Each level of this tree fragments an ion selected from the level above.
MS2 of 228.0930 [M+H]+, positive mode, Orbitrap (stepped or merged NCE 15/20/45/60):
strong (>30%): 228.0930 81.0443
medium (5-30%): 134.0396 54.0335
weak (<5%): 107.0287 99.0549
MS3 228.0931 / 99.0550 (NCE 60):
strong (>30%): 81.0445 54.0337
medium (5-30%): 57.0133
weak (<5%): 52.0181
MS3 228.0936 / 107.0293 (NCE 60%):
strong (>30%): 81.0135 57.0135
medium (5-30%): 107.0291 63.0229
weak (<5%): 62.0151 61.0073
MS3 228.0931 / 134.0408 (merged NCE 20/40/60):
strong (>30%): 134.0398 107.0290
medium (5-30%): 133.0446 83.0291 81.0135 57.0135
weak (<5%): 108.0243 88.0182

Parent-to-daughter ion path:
C13H11FN3+, minus C6H7N3 gives C7H4F+
C13H11FN3+, minus C5H6N2 gives C8H5FN+
Q: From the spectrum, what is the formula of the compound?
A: C13H10FN3
Q: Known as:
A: osilodrostat
Q: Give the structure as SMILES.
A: c1(C#N)ccc(C2CCc3cncn32)c(F)c1
